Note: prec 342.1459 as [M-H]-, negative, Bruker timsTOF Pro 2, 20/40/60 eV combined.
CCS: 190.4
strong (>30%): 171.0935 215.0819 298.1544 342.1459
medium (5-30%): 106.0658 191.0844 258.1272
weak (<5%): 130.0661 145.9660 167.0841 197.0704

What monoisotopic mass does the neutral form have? 343.1532. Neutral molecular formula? C18H21N3O4. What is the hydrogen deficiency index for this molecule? 10. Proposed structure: Cc1ccccc1-n1ncc(C(=O)N2CCOC(CC(=O)O)C2)c1C. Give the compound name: 2-{4-[5-methyl-1-(2-methylphenyl)-1H-pyrazole-4-carbonyl]morpholin-2-yl}acetic acid.
